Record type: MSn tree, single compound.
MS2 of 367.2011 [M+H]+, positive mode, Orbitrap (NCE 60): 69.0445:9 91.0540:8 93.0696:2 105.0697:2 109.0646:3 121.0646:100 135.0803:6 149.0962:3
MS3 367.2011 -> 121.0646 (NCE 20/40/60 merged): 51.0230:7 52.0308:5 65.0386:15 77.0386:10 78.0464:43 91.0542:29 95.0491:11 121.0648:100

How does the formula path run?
C22H27N2O3+ -(C14H18N2O2)-> C8H9O+
Q: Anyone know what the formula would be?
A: C22H26N2O3
Q: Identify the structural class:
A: Benzene and substituted derivatives / Benzylethers
Q: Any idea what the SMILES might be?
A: C(Cn1ccnc1)(OCCCc1ccc(OC)cc1)c1ccc(OC)cc1
